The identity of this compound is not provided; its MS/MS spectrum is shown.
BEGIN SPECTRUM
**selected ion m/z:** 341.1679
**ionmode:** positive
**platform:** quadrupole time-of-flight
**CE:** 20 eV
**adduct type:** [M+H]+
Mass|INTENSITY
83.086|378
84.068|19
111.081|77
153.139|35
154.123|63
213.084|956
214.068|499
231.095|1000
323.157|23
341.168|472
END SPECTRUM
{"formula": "C17H22F2N2O3", "smiles": "O=C(COc1cc(F)ccc1F)NCCNC(=O)C1CCCCC1"}
